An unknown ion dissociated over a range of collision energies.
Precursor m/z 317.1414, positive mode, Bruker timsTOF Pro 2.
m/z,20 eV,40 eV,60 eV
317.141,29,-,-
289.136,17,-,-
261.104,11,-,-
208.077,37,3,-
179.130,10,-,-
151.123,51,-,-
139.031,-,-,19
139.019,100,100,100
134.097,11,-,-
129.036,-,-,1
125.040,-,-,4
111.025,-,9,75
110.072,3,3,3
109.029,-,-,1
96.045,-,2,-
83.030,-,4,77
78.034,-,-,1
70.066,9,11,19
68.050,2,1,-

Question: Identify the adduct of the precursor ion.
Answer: [M+H]+
Question: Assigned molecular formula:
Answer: C16H17FN4O2
Question: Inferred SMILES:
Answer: O=C(c1ccc(O)c(F)c1)N1CCC(n2cc(C3CC3)nn2)C1
